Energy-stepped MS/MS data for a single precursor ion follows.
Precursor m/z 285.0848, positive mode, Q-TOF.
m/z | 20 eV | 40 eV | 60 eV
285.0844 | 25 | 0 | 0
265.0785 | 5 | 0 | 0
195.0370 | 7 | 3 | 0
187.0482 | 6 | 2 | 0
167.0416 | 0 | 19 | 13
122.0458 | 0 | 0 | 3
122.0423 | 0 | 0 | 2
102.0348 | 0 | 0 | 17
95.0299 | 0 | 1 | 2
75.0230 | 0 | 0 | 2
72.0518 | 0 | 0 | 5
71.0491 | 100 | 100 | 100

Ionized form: [M+H]+
Fragmentation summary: 167.0416 C8H5F2N2+, 71.0491 C4H7O+
What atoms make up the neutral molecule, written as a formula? C13H11F3N2O2
Inferred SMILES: C1(c2nc(-c3ccccc3C(F)(F)F)no2)CCCO1
